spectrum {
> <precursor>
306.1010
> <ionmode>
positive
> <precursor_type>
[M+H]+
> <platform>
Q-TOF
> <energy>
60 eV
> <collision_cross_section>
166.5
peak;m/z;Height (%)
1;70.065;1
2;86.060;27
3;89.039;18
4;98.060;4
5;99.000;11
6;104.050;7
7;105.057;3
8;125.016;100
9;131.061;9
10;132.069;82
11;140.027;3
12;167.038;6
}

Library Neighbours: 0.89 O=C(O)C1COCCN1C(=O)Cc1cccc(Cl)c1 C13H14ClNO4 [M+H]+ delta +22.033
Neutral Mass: 305.0931
Candidate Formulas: C8H16ClN9S (-0.2 ppm), C15H16ClN3O2 (+2.0 ppm), C13H21ClNO3P (-3.4 ppm), C7H21Cl2N7S (-6.2 ppm); 50 CHNOPSFCl formulas within 10 ppm
Formula: C15H16ClN3O2
Precursor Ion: C15H17ClN3O2+
Fragments: 167.038 C8H8ClN2+, 132.069 C8H8N2+, 131.061 C8H7N2+, 125.016 C7H6Cl+, 98.060 C5H8NO+, 89.039 C7H5+, 86.060 C4H8NO+
Smiles: O=C1CCCN1CCc1nc(Cc2cccc(Cl)c2)no1
